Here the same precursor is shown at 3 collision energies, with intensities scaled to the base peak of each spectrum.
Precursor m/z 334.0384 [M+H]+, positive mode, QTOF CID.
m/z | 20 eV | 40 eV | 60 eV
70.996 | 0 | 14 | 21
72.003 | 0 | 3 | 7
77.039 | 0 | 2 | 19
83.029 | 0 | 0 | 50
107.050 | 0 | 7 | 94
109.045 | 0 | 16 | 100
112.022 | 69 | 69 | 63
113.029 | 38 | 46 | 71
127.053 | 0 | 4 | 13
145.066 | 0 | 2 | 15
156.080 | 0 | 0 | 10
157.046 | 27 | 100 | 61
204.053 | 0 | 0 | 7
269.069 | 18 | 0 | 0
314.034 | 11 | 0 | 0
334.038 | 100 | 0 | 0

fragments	314.034 C13H13FNO3S2+, 157.046 C8H7F2O+, 113.029 C5H7NS+, 112.022 C5H6NS+, 77.039 C6H5+
formula	C13H13F2NO3S2
smiles	s1cc(CS(=O)(=O)Cc2cccc(OC(F)F)c2)nc1C
